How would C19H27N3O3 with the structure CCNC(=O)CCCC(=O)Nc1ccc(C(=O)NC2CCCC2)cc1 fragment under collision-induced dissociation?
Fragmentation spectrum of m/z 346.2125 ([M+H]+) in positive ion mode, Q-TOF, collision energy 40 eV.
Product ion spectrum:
m/z 273.161   203 C16H21N2O2+ / 233.093   58 C12H13N2O3+ / 231.114   45 C13H15N2O2+ / 216.066   22 C12H10NO3+ / 205.134   71 C12H17N2O+ / 205.098   86 C11H13N2O2+ / 163.051   22 C8H7N2O2+ / 162.092   38 C10H12NO+ / 142.087   257 C7H12NO2+ / 137.072   49 C7H9N2O+ / 120.045   115 C7H6NO+ / 114.092   999 C6H12NO+ / 72.046   32 C3H6NO+.
CCS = 202.0
